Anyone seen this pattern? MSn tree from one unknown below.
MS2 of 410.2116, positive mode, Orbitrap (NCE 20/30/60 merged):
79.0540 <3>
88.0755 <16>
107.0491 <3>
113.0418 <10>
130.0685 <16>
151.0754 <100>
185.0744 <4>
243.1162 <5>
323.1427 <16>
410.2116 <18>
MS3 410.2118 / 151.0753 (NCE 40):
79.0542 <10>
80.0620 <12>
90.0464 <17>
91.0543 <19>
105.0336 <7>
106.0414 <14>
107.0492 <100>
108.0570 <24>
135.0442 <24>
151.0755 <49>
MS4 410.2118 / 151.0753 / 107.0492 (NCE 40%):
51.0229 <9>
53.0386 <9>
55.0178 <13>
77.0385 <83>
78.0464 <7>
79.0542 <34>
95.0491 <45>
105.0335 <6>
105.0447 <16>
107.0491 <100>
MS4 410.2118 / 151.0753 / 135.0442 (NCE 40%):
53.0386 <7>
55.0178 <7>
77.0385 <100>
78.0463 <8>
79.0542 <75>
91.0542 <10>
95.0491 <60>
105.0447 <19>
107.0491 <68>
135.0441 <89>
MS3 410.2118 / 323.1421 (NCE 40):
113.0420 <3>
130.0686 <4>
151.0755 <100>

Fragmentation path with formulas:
C20H32N3O4S+, minus C11H21N3O2S gives C9H11O2+, minus C2H4O gives C7H7O+
C20H32N3O4S+, minus C11H21N3O2S gives C9H11O2+, minus CH4 gives C8H7O2+
C20H32N3O4S+, minus C4H9NO gives C16H23N2O3S+
What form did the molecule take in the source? [M+H]+. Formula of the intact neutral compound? C20H31N3O4S. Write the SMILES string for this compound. COc1ccc(CNC(=O)NCC2(N3CCOCC3)CCSCC2)cc1OC.
